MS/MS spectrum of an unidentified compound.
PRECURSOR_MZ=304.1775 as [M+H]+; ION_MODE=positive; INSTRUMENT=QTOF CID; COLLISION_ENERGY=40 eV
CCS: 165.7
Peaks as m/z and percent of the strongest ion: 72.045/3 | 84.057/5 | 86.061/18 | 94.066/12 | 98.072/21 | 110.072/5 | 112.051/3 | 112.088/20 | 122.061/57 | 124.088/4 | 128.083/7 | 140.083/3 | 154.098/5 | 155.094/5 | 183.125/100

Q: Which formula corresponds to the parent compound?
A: C15H21N5O2
Q: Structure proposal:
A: CCn1cnnc1C1CN(Cc2nc(C)ccc2O)CCO1
